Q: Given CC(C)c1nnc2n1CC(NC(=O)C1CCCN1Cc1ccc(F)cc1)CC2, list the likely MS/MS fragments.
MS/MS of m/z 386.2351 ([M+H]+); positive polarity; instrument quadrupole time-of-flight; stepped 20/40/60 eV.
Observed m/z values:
83.030 3
95.061 18
109.045 100 C7H6F+
164.118 4 C9H14N3+
174.103 8
178.103 56 C11H13FN+
209.141 11 C10H17N4O+
386.236 70 C21H29FN5O+
CCS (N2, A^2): 187.1
